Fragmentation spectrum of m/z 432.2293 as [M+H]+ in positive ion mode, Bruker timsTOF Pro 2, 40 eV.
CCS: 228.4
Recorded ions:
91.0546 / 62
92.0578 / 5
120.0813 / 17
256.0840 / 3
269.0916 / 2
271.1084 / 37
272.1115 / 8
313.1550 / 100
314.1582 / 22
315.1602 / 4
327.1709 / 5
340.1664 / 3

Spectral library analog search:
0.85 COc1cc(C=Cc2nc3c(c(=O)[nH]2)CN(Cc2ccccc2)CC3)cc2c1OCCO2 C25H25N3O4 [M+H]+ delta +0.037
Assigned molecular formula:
C26H29N3O3
Q: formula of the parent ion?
C26H30N3O3+
Rings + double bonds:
14
What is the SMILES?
c1ccc(CN2CCc3nc(C=Cc4ccc(OCCC)c(OC)c4)[nH]c(=O)c3C2)cc1
Which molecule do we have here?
6-benzyl-2-[2-(3-methoxy-4-propoxyphenyl)ethenyl]-3H,4H,5H,6H,7H,8H-pyrido[4,3-d]pyrimidin-4-one
